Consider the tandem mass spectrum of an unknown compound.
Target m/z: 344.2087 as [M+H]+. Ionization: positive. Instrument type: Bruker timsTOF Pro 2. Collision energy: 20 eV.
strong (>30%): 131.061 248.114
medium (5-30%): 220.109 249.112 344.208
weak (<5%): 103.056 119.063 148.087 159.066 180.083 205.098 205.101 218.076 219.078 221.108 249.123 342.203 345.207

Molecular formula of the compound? C18H25N5O2. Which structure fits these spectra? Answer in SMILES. CC(OC1CCCCCC1)C(=O)NCc1ccc(-c2nnn[nH]2)cc1.
